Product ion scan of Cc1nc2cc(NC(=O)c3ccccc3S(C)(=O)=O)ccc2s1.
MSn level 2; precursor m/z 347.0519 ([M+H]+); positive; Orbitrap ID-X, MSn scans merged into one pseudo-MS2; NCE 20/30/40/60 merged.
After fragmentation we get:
50.015 (5), 52.031 (12), 53.039 (3), 65.038 (6), 66.046 (8), 76.031 (10, C6H4+), 80.026 (8), 81.033 (11), 91.054 (5), 92.026 (6), 96.003 (3, C5H4S+), 104.026 (12, C7H4O+), 109.028 (5), 120.020 (3), 121.028 (3), 151.992 (9, C7H4O2S+), 183.011 (100, C8H7O3S+), 191.027 (4, C9H7N2OS+), 267.059 (5, C15H11N2OS+), 347.052 (15, C16H15N2O3S2+)
